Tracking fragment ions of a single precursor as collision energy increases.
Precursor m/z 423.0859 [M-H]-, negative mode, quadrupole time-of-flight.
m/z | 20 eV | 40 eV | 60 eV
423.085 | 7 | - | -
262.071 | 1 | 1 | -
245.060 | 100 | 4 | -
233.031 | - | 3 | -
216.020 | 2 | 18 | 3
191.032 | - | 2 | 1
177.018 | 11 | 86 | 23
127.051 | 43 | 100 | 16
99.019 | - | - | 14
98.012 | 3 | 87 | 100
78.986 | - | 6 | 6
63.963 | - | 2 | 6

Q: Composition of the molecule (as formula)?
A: C19H21FN2O4S2
Q: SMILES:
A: CCN(CC(=O)NC1CCS(=O)(=O)C1)C(=O)c1ccc(-c2ccc(F)cc2)s1
Q: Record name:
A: N-(1,1-dioxo-1lambda6-thiolan-3-yl)-2-{N-ethyl-1-[5-(4-fluorophenyl)thiophen-2-yl]formamido}acetamide
